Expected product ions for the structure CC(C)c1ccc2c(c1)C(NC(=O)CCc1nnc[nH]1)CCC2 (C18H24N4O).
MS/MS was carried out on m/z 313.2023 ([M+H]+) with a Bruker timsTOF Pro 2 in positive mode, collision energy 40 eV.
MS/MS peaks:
mz	91.0549	96.0564	117.0710	124.0516	129.0708	131.0866	173.1335
rel. int.	6.9	15.4	5.0	38.8	4.7	100.0	36.7
ann	C7H7+	C4H6N3+	C9H9+	C5H6N3O+	C10H9+	C10H11+	C13H17+
CCS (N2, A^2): 187.0
